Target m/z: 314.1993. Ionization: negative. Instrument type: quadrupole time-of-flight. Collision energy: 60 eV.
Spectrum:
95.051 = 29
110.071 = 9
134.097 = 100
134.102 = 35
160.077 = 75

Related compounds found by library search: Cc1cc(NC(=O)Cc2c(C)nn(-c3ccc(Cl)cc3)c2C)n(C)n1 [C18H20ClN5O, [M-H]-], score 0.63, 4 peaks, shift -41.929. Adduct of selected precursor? [M-H]-. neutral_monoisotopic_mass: 315.2059. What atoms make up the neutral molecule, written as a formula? C17H25N5O. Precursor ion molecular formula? C17H24N5O-. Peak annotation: 160.077 C10H10NO-, 134.097 C9H12N-, 110.071 C5H8N3-. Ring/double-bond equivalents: 8. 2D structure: Cc1cc(C)c(NC(=O)CN(C)Cc2nnc(C)n2C)c(C)c1. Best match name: 2-{[(4,5-dimethyl-4H-1,2,4-triazol-3-yl)methyl](methyl)amino}-N-(2,4,6-trimethylphenyl)acetamide.
